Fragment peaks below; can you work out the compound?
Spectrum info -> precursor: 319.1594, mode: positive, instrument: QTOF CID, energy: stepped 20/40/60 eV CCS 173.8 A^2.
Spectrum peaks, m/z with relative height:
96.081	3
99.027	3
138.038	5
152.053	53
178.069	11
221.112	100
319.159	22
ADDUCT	[M+H]+
FORMULA	C16H22N4OS
SMILES	CCc1nnc(CN2CCCC(c3nc4c(s3)CCC4)C2)o1
